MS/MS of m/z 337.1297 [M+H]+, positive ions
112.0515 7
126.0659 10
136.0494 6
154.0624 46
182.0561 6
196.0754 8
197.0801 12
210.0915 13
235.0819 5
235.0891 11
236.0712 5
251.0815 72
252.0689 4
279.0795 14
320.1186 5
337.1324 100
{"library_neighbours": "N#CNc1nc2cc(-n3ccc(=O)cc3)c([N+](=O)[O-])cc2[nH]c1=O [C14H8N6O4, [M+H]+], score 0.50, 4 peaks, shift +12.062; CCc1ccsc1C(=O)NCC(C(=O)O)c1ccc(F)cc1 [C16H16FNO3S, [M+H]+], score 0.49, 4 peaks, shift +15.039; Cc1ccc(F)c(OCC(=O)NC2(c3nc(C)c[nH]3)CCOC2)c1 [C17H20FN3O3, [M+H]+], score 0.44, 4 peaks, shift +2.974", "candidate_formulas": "C18H16N4O3 (+0.5 ppm), C13H16F4N4O2 (+4.4 ppm), C9H21N8O2PS (-6.4 ppm); 69 CHNOPSFCl formulas within 10 ppm", "formula": "C18H16N4O3", "fragments": "236.0712 C15H10NO2+, 210.0915 C14H12NO+, 196.0754 C13H10NO+, 112.0515 C4H6N3O+", "groups": "methoxy; benzene ring", "smiles": "COc1ccc2ccccc2c1-c1cc(Cn2ncn(C)c2=O)on1", "name": "1-{[3-(2-methoxynaphthalen-1-yl)-1,2-oxazol-5-yl]methyl}-4-methyl-4,5-dihydro-1H-1,2,4-triazol-5-one", "instrument": "Bruker timsTOF Pro 2", "collision_energy": "20 eV", "ccs": "179.3"}
